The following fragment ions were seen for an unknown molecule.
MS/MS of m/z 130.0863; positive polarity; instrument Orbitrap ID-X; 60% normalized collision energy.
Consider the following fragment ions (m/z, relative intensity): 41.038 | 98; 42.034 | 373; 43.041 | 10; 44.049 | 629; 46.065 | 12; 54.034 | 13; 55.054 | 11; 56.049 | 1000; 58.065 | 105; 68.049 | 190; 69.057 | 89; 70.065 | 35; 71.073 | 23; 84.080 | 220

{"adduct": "[M+H]+", "formula": "C6H11NO2", "class": "Organic acids and derivatives / Carboxylic acids and derivatives", "smiles": "CN(C)C1(C(=O)O)CC1"}
